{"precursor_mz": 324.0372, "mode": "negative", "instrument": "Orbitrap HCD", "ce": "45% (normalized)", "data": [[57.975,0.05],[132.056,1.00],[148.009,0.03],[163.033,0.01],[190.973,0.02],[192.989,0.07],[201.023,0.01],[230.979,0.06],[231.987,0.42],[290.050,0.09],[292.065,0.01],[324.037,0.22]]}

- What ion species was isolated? [M-H]-
- Monoisotopic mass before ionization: 325.0456
- Identify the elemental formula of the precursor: C15H10N5S2-
- Major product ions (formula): 231.987 C9H4N4S2-, 230.979 C9H3N4S2-
- Annotate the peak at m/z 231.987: C9H4N4S2-
- what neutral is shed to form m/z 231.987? C6H6N
- Provide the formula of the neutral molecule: C15H11N5S2
- Index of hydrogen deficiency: 13
- Does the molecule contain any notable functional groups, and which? aniline nitrogen, benzene ring, pyridine, thiazole
- Which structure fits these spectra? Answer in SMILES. c12ccc(-c3csc(Nc4cnccc4C)n3)cc1nsn2
